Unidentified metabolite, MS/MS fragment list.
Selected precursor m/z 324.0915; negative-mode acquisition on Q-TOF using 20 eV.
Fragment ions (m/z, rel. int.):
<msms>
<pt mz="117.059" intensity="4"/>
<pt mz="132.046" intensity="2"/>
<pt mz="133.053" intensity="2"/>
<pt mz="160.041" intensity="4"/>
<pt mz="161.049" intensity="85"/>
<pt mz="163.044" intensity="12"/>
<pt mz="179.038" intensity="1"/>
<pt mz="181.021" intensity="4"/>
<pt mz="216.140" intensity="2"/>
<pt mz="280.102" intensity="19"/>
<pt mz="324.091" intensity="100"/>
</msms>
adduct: [M-H]-
formula: C15H19NO5S
rdbe: 7
smiles: COC1(CS(=O)(=O)N2CCc3cc(C(=O)O)ccc32)CCC1
